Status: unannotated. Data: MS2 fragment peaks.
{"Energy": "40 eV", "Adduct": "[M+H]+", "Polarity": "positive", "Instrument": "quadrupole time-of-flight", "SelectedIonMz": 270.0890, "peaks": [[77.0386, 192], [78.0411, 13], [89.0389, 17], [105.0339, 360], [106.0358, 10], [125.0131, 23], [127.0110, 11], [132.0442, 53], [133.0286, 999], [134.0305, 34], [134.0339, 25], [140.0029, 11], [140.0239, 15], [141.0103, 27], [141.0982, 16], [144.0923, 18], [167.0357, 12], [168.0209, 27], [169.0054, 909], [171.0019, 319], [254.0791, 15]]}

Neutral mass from [M+H]+: 270.0890 - 1.0073 = 269.0817 Da.
Accurate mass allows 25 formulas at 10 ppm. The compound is C13H16ClNO3 (-0.5 ppm, 6 rings plus double bonds).
Fragment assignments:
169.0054 C8H6ClO2+, loss of C5H11NO
133.0286 C8H5O2+, loss of C5H12ClNO
132.0442 C8H6NO+, loss of C5H11ClO2
105.0339 C7H5O+, loss of C6H12ClNO2; benzoyl
77.0386 C6H5+, loss of C7H12ClNO3; phenyl
The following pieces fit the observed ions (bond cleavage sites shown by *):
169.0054 *Cc1ccc(Cl)c(C(=O)O)c1
133.0286 *Cc1ccc(*)c(C(=O)O)c1
What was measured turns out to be CC(C)(C)C(=O)NCc1ccc(Cl)c(C(=O)O)c1, i.e. C13H16ClNO3.
